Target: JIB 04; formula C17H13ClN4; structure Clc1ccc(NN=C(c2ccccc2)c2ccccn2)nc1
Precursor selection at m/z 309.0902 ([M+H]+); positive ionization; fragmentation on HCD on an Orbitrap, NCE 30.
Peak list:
79.0415 (10, C5H5N+), 80.0493 (18, C5H6N+), 95.0490 (2), 96.0443 (17), 128.0135 (41, C5H5ClN2+), 169.0887 (2), 181.0761 (100, C12H9N2+), 182.0839 (3, C12H10N2+), 230.0483 (28, C12H9ClN3+), 246.1029 (4), 273.1140 (3, C17H13N4+), 309.0907 (12, C17H14ClN4+)
